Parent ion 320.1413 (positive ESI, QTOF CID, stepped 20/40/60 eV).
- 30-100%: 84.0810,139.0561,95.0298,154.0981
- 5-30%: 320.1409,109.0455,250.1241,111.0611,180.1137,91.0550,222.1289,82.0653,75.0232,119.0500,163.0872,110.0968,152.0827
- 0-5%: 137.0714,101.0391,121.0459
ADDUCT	[M+H]+
FRAGMENTS	250.1241 C14H17FNO2+, 139.0561 C8H8FO+, 109.0455 C7H6F+, 95.0298 C6H4F+, 84.0810 C5H10N+
DIAGNOSTIC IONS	109.0455 = fluorobenzyl; 84.0810 = tetrahydropyridinium (piperidine type)
FORMULA	C16H18FN3O3
SMILES	CC(Oc1cccc(F)c1)C(=O)N1CCCCC1c1ncon1
